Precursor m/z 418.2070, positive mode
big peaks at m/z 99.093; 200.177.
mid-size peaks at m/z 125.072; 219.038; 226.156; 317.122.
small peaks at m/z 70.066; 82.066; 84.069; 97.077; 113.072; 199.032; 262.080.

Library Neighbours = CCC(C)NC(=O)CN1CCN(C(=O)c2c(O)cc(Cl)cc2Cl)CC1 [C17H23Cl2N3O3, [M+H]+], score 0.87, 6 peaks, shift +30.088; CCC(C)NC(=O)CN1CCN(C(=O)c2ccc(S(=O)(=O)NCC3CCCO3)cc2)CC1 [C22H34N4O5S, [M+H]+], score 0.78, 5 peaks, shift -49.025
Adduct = [M+H]+
Formula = C18H26F3N5O3
Fragments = 317.122 C13H16F3N4O2+; 219.038 C8H6F3N2O2+; 200.177 C10H22N3O+; 99.093 C5H11N2+; 70.066 C4H8N+
Smiles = C1CN(C(=O)Nc2ccc(OCC(F)(F)F)nc2)CCN1CC(=O)NC(C)CC
Instrument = Bruker timsTOF Pro 2
Collision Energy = 40 eV
Ccs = 206.6
